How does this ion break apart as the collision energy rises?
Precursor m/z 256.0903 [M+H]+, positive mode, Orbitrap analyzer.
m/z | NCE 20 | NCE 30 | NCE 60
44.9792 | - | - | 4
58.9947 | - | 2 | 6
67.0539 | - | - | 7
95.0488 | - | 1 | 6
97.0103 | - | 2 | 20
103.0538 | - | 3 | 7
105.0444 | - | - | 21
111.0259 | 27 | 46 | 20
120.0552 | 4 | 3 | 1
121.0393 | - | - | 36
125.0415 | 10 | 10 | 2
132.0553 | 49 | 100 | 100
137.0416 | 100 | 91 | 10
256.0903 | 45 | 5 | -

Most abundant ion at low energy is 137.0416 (C8H9S+); at high energy it is 132.0553 (C7H6N3+).
fragments: 137.0416 C8H9S+; 132.0553 C7H6N3+; 125.0415 C7H9S+; 111.0259 C6H7S+; 105.0444 C6H5N2+; 97.0103 C5H5S+
formula: C14H13N3S
smiles: CC1c2ccsc2CCN1c1ccc(C#N)cn1
name: 6-{4-methyl-4H,5H,6H,7H-thieno[3,2-c]pyridin-5-yl}pyridine-3-carbonitrile
